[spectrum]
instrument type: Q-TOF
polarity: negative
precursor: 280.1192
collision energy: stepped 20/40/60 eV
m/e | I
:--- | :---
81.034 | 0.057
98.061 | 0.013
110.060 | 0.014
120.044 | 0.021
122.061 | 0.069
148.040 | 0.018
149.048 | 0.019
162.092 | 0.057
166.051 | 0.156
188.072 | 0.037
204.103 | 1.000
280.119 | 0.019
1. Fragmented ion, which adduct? [M-H]-
2. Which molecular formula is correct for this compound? C14H19NO5
3. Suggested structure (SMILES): COC(C)(C)CC(=O)N1CCc2occc2C1C(=O)O
